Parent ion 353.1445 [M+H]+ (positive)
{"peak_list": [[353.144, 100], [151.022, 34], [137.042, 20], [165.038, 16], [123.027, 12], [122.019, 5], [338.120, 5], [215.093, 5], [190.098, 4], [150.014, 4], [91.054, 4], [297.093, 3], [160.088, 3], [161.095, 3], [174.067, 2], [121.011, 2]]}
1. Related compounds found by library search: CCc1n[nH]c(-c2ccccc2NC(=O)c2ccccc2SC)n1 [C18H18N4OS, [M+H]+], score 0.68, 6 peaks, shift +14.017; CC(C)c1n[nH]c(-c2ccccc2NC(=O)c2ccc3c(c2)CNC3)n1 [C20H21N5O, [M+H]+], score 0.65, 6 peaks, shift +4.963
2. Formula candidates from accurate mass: C10H20F4N4O5 (+0.7 ppm), C19H20N4OS (+4.1 ppm), C12H23F3O8 (+7.7 ppm), C16H26F2O2S2 (+8.5 ppm); 76 CHNOPSFCl formulas within 10 ppm
3. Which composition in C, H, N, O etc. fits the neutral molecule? C19H20N4OS
4. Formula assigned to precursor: C19H21N4OS+
5. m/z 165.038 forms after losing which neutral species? C10H12N4
6. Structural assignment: CSc1ccc(C)c(C(=O)Nc2ccc(-n3nc(C)cc3C)nc2)c1
7. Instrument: Bruker timsTOF Pro 2
8. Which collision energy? 20/40/60 eV combined
9. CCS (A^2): 195.9
